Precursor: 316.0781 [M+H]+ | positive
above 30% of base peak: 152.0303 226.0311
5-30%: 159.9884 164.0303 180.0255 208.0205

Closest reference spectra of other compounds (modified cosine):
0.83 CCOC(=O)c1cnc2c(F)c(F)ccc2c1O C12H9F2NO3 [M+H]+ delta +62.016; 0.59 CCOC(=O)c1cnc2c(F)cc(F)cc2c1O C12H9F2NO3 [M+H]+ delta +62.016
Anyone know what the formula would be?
C17H11F2NO3
The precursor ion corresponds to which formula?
C17H12F2NO3+
Ring/double-bond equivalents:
12
SMILES:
c1cc(C(=O)c2c[nH]c3cc(F)c(F)cc3c2=O)ccc1OC
Which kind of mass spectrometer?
Orbitrap ID-X
Energy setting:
60% (normalized)
